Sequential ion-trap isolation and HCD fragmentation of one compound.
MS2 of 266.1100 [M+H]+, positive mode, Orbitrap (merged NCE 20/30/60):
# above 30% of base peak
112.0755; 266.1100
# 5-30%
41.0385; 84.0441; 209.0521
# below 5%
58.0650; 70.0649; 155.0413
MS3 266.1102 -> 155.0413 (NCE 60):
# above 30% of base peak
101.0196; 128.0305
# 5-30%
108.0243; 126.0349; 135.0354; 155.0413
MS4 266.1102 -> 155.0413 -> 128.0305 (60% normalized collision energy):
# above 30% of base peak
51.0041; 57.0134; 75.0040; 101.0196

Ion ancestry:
C13H14F2N3O+ -(C6H9NO)-> C7H5F2N2+ -(CHN)-> C6H4F2N+
Q: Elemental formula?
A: C13H13F2N3O
Q: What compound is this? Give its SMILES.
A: O=C(CCn1cnc2cc(F)c(F)cc21)NC1CC1
